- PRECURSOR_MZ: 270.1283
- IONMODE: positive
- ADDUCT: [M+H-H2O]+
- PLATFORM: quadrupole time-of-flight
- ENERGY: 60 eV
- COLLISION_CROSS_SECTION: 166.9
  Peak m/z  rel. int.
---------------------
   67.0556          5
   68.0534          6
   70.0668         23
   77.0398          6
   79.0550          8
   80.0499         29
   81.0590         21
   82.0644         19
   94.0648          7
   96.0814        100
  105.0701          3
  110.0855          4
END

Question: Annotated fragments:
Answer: 96.0814 C6H10N+; 82.0644 C5H8N+; 81.0590 C5H7N+; 80.0499 C5H6N+; 70.0668 C4H8N+
Question: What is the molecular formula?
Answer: C12H21N3O3S
Question: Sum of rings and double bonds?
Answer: 4
Question: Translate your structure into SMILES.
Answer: CC(C)c1nc(S(=O)(=O)N(C)CC(O)C2CC2)c[nH]1
